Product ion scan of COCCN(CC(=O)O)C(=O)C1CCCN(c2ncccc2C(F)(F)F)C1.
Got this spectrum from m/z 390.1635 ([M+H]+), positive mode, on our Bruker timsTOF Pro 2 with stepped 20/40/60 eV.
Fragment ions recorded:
strong (>30%): 257.090 390.165 229.095
medium (5-30%): 237.084 201.064 175.048 144.026 128.031 164.032 189.067 181.058 94.065 239.080 155.042
weak (<5%): 275.100 134.082 187.048 67.054 146.022
Ion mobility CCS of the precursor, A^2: 181.8
